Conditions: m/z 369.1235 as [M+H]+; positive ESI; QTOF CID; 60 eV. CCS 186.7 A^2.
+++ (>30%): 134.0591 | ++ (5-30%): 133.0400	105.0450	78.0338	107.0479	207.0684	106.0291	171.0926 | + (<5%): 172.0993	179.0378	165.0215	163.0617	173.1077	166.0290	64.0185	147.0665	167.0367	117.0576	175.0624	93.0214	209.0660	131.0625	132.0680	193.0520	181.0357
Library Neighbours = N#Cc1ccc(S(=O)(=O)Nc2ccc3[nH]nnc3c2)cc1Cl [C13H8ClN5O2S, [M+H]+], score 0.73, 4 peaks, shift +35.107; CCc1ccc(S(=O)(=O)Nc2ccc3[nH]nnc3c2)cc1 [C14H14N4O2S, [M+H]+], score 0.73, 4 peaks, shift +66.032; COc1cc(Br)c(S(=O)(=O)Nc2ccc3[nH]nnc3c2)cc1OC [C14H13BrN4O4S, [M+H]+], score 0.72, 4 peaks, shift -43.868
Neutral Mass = 368.1152
Formula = C18H17ClN6O
Precursor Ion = C18H18ClN6O+
Fragments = 207.0684 C11H12ClN2+; 172.0993 C11H12N2+; 106.0291 C6H4NO+; 105.0450 C6H5N2+; 78.0338 C5H4N+
Name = 6-chloro-4-cyclopropyl-1-{3-methyl-3H-[1,2,3]triazolo[4,5-b]pyridine-6-carbonyl}-1,2,3,4-tetrahydroquinoxaline
Smiles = N1(C2CC2)CCN(C(=O)c2cnc3c(c2)nnn3C)c2ccc(Cl)cc21
